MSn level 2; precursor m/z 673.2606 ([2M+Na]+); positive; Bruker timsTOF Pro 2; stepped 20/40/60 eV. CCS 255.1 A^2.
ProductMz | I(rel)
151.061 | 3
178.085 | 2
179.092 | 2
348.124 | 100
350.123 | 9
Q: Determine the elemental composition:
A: C16H23NO4S
Q: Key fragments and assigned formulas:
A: 348.124 C16H23NNaO4S+
Q: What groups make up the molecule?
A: amide; sulfone; benzene ring
Q: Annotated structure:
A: Cc1ccc(S(=O)(=O)C(C)C(=O)NCC2CCCO2)c(C)c1
